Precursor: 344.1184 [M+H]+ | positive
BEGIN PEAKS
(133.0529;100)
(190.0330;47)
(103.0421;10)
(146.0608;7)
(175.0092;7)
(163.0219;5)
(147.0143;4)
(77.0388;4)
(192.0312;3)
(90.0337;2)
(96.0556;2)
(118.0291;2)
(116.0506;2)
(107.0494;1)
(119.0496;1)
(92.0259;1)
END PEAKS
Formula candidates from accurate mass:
C16H17N5O2S (+2.4 ppm), C10H17ClF3N7O (-7.0 ppm), C17H18N3O3P (+7.4 ppm), C13H27ClNO3PS (-7.7 ppm), C15H16F3N3O3 (-9.5 ppm); 72 CHNOPSFCl formulas within 10 ppm
Neutral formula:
C16H17N5O2S
Major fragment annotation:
190.0330 C10H8NOS+, 147.0143 C8H5NS+, 77.0388 C6H5+
Assign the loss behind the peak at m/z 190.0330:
C6H10N4O
Are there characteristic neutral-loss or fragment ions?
77.0388 = phenyl
Double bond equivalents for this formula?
11
Enter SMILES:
COc1ccc(-c2ncc(C(=O)N(C)Cc3ncnn3C)s2)cc1
Instrument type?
Bruker timsTOF Pro 2
Energy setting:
60 eV
Collision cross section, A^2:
185.9
